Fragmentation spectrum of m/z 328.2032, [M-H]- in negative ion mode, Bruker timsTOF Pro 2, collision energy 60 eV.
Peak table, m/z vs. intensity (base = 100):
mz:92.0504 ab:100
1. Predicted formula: C19H27N3O2
2. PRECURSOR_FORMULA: C19H26N3O2-
3. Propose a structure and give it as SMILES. CC(=O)N1CC2CCCC(NC(C)C(=O)Nc3ccccc3)C2C1
